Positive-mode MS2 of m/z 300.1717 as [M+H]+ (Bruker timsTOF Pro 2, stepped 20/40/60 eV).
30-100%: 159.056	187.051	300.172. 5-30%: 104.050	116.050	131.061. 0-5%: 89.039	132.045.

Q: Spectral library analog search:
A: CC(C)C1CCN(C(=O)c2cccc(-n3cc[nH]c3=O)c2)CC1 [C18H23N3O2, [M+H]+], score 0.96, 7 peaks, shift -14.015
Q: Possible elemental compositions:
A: C8H23FN7O2P (+3.1 ppm), C17H21N3O2 (+3.5 ppm), C9H26ClN7S (-4.9 ppm), C14H25N3O2S (-7.8 ppm); 22 CHNOPSFCl formulas within 10 ppm
Q: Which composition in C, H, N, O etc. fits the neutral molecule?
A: C17H21N3O2
Q: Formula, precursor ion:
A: C17H22N3O2+
Q: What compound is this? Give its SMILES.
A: CC1CCCN(C(=O)c2cccc(-n3cc[nH]c3=O)c2)CC1
Q: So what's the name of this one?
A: 1-[3-(4-methylazepane-1-carbonyl)phenyl]-2,3-dihydro-1H-imidazol-2-one
